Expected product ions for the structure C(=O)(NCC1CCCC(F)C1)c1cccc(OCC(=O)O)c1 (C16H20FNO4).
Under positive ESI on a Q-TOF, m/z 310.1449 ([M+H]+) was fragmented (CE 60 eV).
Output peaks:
big peaks [above 30% of base peak]	77.0388; 109.0291; 179.0372; 92.0259; 105.0338; 151.0400; 95.0859
mid-size peaks [5-30%]	81.0337; 121.0287; 79.0546; 93.0341; 75.0231; 93.0706; 122.0609; 95.0498; 107.0131
